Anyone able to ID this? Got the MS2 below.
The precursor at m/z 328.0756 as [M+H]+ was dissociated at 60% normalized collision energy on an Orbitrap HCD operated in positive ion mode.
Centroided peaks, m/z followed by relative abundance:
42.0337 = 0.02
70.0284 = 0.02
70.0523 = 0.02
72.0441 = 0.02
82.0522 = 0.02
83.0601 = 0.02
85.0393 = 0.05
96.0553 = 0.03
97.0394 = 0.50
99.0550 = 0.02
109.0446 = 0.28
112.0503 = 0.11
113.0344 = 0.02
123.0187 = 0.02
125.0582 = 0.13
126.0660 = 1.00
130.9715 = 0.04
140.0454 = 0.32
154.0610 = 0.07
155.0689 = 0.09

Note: [M+H]+ assumed; M = 328.0756 - 1.0073 = 327.0683 Da.
Mass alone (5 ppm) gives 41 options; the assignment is C13H14FN3O4S, error -1.8 ppm, RDBE 8.
Here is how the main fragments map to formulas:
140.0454 C5H6N3O2+, loss of C8H9FO2S
126.0660 C5H8N3O+, loss of C8H7FO3S
125.0582 C5H7N3O+, loss of C8H8FO3S
109.0446 C7H6F+, loss of C6H9N3O4S; fluorobenzyl
97.0394 C4H5N2O+, loss of C9H10FNO3S
Annotation: COc1ncc(NS(=O)(=O)Cc2ccccc2F)c(OC)n1, C13H14FN3O4S
